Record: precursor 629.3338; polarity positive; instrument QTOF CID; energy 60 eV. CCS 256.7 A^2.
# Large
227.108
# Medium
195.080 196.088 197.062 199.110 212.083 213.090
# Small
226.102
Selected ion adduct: [2M+H]+. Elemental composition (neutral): C18H22N2O3. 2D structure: CNCC(=O)NC(c1cccc(OC)c1)c1cccc(OC)c1.
